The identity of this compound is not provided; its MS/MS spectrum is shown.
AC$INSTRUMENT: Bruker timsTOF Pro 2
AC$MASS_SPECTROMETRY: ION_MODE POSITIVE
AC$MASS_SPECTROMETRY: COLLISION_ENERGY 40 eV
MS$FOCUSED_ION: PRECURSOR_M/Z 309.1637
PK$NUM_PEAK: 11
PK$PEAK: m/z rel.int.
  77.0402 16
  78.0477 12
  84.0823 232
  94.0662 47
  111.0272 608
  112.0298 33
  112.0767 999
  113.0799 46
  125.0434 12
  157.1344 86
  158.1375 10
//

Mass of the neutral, [M+H]+ basis: 309.1637 - 1.0073 = 308.1564 Da
Candidates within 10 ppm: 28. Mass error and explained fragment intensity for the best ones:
C13H25FN2O3S -1.8 ppm, 97%
C16H24N2O2S +1.9 ppm, 97%
C13H22F2N2O4 +5.4 ppm, 97%
C11H22F2N6S -9.9 ppm, 97%
Tie-break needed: C16H24N2O2S = C13H22F2N2O4 on fragment coverage. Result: C16H24N2O2S (+1.9 ppm, RDBE 6).
Identify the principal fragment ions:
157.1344 C8H17N2O+, loss of C8H8OS
112.0767 C6H10NO+, loss of C10H15NOS
111.0272 C6H7S+, loss of C10H18N2O2
94.0662 C6H8N+, loss of C10H17NO2S
84.0823 C5H10N+, loss of C11H15NO2S; tetrahydropyridinium (piperidine type)
Structural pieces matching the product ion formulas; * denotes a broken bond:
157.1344 *N1CCC(C(=O)N(C)C)CC1
111.0272 *Cc1ccc(C)s1
84.0823 *C1CCN(*)CC1
Confirmed: Cc1ccc(CCC(=O)N2CCC(C(=O)N(C)C)CC2)s1 (C16H24N2O2S).
